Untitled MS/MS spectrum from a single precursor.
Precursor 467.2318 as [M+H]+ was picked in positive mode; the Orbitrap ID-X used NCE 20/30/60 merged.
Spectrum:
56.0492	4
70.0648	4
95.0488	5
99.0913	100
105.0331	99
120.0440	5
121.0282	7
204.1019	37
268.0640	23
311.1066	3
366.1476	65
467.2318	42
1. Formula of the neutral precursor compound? C22H34N4O5S
2. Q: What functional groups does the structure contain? amide, tertiary amine, sulfonamide, benzene ring, piperazine
3. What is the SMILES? CCC(C)NC(=O)CN1CCN(C(=O)c2ccc(S(=O)(=O)NCC3CCCO3)cc2)CC1
